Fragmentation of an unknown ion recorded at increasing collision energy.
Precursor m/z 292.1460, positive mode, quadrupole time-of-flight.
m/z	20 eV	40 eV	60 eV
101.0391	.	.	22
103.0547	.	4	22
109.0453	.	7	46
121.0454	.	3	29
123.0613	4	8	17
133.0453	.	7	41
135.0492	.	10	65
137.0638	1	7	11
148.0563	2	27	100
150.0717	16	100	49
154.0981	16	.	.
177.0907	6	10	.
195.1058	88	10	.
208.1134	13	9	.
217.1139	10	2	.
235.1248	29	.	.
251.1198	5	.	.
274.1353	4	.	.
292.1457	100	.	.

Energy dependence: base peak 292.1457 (C15H19FN3O2+) at low CE -> 148.0563 (C9H7FN+) at high CE.
Q: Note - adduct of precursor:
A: [M+H]+
Q: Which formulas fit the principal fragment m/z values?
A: 208.1134 C12H15FNO+; 195.1058 C11H14FNO+; 150.0717 C9H9FN+; 148.0563 C9H7FN+; 137.0638 C8H8FN+; 135.0492 C8H6FN+; 133.0453 C9H6F+; 123.0613 C8H8F+
Q: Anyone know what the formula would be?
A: C15H18FN3O2
Q: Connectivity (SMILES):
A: Cc1nonc1CN1CC(C)OC(c2ccc(F)cc2)C1
Q: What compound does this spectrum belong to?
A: 2-(4-fluorophenyl)-6-methyl-4-[(4-methyl-1,2,5-oxadiazol-3-yl)methyl]morpholine
